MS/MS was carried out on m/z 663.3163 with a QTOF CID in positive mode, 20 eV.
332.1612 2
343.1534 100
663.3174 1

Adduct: [2M+H]+
Neutral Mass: 331.1532
Formula: C17H21N3O4
